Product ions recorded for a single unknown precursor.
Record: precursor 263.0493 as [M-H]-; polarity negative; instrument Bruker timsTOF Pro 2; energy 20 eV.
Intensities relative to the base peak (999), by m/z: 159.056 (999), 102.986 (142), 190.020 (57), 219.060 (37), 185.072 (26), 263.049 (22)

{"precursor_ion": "C12H11N2O3S-", "formula": "C12H12N2O3S", "rdbe": "8", "smiles": "CC(SCc1nc2ccccc2c(=O)[nH]1)C(=O)O", "name": "2-{[(4-oxo-3,4-dihydroquinazolin-2-yl)methyl]sulfanyl}propanoic acid"}
